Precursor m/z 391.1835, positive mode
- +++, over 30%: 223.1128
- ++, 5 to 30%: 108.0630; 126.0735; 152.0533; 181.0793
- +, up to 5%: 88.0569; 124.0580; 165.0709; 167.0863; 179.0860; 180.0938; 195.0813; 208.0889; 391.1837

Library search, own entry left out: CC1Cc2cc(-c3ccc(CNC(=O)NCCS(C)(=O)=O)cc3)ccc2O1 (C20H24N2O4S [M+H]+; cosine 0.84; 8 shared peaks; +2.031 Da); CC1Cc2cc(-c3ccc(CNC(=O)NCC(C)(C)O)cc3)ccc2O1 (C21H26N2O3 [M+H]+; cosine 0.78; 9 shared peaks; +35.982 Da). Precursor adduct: [M+H]+. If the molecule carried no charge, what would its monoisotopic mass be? 390.1755. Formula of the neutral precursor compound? C21H24F2N2O3. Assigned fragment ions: 181.0793 C6H11F2N2O2+; 152.0533 C5H8F2NO2+; 126.0735 C4H10F2NO+. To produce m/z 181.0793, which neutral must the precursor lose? C15H14O. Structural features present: alcohol; urea; benzene ring. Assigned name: 3-(2,2-difluoroethyl)-3-(2-hydroxyethyl)-1-{[4-(2-methyl-2,3-dihydro-1-benzofuran-5-yl)phenyl]methyl}urea. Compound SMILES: CC1Cc2cc(-c3ccc(CNC(=O)N(CCO)CC(F)F)cc3)ccc2O1. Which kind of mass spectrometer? Bruker timsTOF Pro 2. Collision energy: 20/40/60 eV combined. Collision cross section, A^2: 204.6.
